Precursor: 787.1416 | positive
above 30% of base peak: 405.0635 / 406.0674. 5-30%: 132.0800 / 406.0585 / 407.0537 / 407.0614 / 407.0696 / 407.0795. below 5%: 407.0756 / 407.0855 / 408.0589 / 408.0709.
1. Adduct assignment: [2M+Na]+
2. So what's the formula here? C17H19ClN2O4S
3. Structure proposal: COc1cccc(CNC(=O)c2cc(S(=O)(=O)N(C)C)ccc2Cl)c1
4. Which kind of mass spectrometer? Bruker timsTOF Pro 2
5. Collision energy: 40 eV
6. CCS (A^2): 245.2
